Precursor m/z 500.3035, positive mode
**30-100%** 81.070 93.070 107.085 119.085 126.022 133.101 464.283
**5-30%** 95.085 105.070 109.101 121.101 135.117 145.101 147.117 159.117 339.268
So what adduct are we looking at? [M+H]+. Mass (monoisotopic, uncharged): 499.2968. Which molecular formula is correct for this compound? C26H45NO6S. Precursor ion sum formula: C26H46NO6S+. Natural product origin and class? Terpenoids > Steroids > Cholane steroids. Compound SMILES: C(CS(=O)(=O)O)NC(=O)CCC(C)C1CCC2C3C(O)CC4CC(O)CCC4(C)C3CCC12C. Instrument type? Orbitrap ID-X. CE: NCE 15/20/60 merged.
